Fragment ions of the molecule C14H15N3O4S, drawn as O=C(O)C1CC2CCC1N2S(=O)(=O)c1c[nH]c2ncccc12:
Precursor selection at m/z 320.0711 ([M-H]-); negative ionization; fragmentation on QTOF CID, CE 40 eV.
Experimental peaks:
- (140.072,100%) = C7H10NO2-
- (240.115,46%)
- (117.046,32%) = C7H5N2-
- (116.038,13%) = C7H4N2-
- (132.033,7%)
- (180.001,6%) = C7H4N2O2S-
- (222.034,5%) = C9H8N3O2S-
- (302.062,5%) = C14H12N3O3S-
Ion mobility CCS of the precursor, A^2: 164.5
